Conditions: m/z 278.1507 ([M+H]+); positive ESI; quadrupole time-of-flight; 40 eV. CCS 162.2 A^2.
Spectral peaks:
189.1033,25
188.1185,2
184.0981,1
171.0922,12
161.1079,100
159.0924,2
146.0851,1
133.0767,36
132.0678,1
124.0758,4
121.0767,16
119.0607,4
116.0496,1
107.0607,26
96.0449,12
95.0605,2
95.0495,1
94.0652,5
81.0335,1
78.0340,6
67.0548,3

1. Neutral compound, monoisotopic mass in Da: 277.1426
2. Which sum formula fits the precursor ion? C14H20N3O3+
3. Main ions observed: 189.1033 C11H13N2O+, 161.1079 C10H13N2+, 133.0767 C8H9N2+, 121.0767 C7H9N2+, 107.0607 C6H7N2+
4. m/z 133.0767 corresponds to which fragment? C8H9N2+
5. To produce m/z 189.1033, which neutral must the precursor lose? C3H7NO2
6. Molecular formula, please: C14H19N3O3
7. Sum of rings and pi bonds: 7
8. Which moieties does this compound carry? carboxylic acid; amide; pyridine; piperidine
9. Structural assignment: C1CC(C(=O)NCCC(=O)O)CN(c2ccccn2)C1
